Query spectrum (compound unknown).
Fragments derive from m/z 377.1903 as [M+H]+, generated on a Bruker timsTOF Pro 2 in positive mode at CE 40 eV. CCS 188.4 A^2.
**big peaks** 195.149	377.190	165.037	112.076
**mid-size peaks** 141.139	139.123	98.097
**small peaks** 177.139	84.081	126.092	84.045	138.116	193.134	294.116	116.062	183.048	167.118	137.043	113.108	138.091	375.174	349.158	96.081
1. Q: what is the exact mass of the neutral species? 376.1821
2. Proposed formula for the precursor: C20H29N2O3S+
3. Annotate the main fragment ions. 195.149 C11H19N2O+; 165.037 C9H9OS+; 141.139 C8H17N2+; 139.123 C8H15N2+; 112.076 C6H10NO+
4. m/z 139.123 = C8H15N2+
5. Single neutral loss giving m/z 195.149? C9H10O2S
6. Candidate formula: C20H28N2O3S
7. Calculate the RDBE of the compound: 8
8. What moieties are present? amide, tertiary amine, benzene ring, pyrrolidine
9. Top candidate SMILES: O=C(CCS(=O)(=O)c1ccc2c(c1)CCC2)N1CCCN2CCCC2C1
